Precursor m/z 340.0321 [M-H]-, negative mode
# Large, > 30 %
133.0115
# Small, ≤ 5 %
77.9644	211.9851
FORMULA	C14H15NO5S2
FRAGMENTS	133.0115 C8H5S-, 77.9644 NO2S-
RDBE	8
SMILES	O=C(O)C(NS(=O)(=O)c1csc2ccccc12)C1CCOC1
NAME	2-(1-benzothiophene-3-sulfonamido)-2-(oxolan-3-yl)acetic acid
INSTRUMENT	Bruker timsTOF Pro 2
COLLISION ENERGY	60 eV
CCS	184.2
